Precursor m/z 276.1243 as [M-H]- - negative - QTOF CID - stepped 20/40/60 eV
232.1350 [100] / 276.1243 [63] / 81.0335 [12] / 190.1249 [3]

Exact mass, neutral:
277.1314
What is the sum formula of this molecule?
C15H19NO4
Fragment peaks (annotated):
232.1350 C14H18NO2-, 81.0335 C5H5O-
Top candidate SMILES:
Cc1ccc(C(=O)N2C(C(=O)O)CC3CCCCC32)o1
